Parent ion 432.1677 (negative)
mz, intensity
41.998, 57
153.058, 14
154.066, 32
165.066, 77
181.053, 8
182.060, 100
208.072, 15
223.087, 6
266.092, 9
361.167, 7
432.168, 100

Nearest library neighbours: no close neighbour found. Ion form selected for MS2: [M-H]-. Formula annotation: C23H23N5O4. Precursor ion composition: C23H22N5O4-. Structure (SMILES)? Cc1ccc(-c2cc(C(=O)NCC3CCCC34NC(=O)NC4=O)c3c(C)noc3n2)cc1. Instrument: Orbitrap ID-X. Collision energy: merged NCE 20/45/60.
